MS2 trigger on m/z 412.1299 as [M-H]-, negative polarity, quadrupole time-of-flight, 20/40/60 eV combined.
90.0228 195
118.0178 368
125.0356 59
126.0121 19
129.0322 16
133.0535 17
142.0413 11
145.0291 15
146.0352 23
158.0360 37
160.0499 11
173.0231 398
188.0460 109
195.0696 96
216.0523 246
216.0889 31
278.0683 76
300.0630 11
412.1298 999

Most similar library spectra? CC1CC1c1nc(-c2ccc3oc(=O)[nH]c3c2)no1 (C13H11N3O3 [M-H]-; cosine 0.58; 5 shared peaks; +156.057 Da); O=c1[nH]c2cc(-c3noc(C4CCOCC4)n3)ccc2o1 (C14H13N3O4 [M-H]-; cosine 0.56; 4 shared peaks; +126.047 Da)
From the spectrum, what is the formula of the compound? C19H20ClN7O2
Canonical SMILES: Cn1nnc2cc(C(=O)NCC(=O)N3CCN(c4ccc(Cl)cc4)CC3)cnc21
